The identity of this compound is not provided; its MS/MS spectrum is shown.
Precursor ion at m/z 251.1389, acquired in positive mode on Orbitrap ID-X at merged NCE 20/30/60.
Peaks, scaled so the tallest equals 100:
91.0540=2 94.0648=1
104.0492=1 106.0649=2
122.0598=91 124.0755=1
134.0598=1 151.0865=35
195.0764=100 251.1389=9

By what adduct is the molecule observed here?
[M+H]+
Uncharged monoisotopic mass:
250.1317
Precursor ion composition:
C13H19N2O3+
Assign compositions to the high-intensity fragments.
195.0764 C9H11N2O3+, 151.0865 C8H11N2O+, 122.0598 C7H8NO+
Annotate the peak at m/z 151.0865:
C8H11N2O+
Which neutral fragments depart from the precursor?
C4H8 (butene) to 195.0764, C5H8O2 (C5H8O2 (Boc group as isobutene + CO2)) to 151.0865
What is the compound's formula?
C13H18N2O3
Unsaturation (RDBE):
6
Substructures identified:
carbamate, pyridine
Please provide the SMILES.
CC(C)(C)OC(=O)N1CCc2[nH]c(=O)ccc2C1
What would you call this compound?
tert-Butyl 2-oxo-1,2,7,8-tetrahydro-1,6-naphthyridine-6(5H)-carboxylate
